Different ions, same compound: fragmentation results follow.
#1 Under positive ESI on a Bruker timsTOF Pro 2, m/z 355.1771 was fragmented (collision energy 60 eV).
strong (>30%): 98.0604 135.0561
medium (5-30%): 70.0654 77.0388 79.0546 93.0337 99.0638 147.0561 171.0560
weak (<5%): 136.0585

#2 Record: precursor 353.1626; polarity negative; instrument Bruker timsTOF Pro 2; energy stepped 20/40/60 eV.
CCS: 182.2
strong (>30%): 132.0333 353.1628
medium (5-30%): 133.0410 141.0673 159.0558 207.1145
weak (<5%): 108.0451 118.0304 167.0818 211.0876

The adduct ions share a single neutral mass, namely 354.1698 from 355.1771 as [M+H]+, 354.1699 from 353.1626 as [M-H]-.
Question: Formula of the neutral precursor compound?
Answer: C19H22N4O3
Question: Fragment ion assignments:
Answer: from the [M-H]- precursor, 207.1145 C11H15N2O2-, 159.0558 C9H7N2O-, 141.0673 C6H9N2O2-, 133.0410 C7H5N2O-, 132.0333 C7H4N2O-
Question: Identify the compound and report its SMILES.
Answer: CN1C(=O)CCC1C(=O)NC1CC2(C1)CC2Nc1nc2ccccc2o1
